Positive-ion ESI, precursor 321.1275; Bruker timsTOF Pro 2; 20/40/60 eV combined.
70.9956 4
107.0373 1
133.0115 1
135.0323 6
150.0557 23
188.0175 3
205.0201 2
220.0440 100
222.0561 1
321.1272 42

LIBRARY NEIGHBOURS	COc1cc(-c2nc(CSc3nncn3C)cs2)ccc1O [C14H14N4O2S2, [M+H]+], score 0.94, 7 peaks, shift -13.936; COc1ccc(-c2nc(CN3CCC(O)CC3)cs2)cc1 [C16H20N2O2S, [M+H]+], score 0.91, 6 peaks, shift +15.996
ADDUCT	[M+H]+
FORMULA	C16H20N2O3S
FRAGMENTS	220.0440 C11H10NO2S+; 188.0175 C10H6NOS+
SMILES	s1cc(CN2CCOCC2C)nc1-c1ccc(O)c(OC)c1
NAME	2-methoxy-4-{4-[(3-methylmorpholin-4-yl)methyl]-1,3-thiazol-2-yl}phenol
